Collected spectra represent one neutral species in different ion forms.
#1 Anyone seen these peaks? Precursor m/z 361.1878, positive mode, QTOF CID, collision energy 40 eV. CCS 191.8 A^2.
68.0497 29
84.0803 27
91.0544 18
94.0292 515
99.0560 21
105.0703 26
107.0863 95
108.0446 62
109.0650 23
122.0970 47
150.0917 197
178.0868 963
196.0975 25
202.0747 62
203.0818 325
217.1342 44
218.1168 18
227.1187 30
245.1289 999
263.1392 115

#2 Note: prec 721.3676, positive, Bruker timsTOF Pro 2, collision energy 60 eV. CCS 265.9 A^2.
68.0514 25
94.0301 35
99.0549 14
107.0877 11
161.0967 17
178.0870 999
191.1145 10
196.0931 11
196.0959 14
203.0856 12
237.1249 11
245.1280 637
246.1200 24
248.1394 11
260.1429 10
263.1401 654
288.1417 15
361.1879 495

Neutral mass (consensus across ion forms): 360.1805 from 361.1878 as [M+H]+; 360.1802 from 721.3676 as [2M+H]+
Q: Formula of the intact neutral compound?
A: C18H24N4O4
Q: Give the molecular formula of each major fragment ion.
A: from the [2M+H]+ precursor, 263.1401 C14H19N2O3+; 245.1280 C14H17N2O2+; 178.0870 C10H12NO2+; 94.0301 C5H4NO+
Q: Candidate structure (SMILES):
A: CCc1nnc(C2CC(O)CN2C(=O)c2cc(O)nc(CC(C)C)c2)o1
